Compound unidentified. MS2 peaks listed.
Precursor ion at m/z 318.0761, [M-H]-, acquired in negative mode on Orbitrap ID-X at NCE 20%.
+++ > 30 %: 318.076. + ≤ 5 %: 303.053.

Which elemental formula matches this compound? C14H14ClN5O2. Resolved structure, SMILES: Cn1c(=O)c2c(nc(Nc3cccc(Cl)c3)n2C)n(C)c1=O. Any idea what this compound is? 8-(3-chloroanilino)-1,3,7-trimethyl-3,7-dihydro-1H-purine-2,6-dione.
